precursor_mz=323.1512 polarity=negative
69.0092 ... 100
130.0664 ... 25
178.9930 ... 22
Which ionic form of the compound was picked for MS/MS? [M-H]-
Neutral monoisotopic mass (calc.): 324.1586
Determine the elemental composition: C18H20N4O2
Which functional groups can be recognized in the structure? amide, benzene ring, indole, piperidine
SMILES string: Cc1cccc2c(CC(=O)N3CCCCC3c3ncon3)c[nH]c12
What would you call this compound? 2-(7-methyl-1H-indol-3-yl)-1-[2-(1,2,4-oxadiazol-3-yl)piperidin-1-yl]ethan-1-one
Instrument: Orbitrap ID-X
CE: NCE 20/30/60 merged
